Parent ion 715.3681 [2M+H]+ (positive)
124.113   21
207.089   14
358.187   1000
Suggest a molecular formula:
C18H23N5O3
Q: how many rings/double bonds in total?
10
Present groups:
lactam; imide; urea; pyrrolidine; pyrazole
Structure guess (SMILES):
Cn1cc(N2CCC(N3C(=O)C4CC5CCCCC5N4C3=O)C2=O)cn1
Instrument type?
Bruker timsTOF Pro 2
Energy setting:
20/40/60 eV combined
Collision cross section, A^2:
258.5
